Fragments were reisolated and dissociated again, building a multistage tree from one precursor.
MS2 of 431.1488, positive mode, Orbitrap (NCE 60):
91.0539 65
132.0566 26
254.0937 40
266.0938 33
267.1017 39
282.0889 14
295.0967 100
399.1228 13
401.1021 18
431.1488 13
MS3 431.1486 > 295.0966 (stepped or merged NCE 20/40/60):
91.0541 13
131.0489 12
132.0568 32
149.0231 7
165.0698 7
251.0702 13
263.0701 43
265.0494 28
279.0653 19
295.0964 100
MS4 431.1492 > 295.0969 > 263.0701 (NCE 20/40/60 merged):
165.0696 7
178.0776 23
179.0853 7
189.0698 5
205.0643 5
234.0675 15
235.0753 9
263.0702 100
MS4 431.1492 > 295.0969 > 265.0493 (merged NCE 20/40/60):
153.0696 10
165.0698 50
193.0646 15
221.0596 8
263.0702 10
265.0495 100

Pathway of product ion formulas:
C26H23O6+ -(C8H8O2)-> C18H15O4+ -(CH4O)-> C17H11O3+
C26H23O6+ -(C8H8O2)-> C18H15O4+ -(C2H6)-> C16H9O4+
Question: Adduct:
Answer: [M+H]+
Question: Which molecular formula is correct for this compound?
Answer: C26H22O6
Question: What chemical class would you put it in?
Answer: Phenylpropanoids and polyketides > Isoflavonoids
Question: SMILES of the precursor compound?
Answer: COc1ccccc1-c1c(C)oc2cc(OCC(=O)OCc3ccccc3)ccc2c1=O
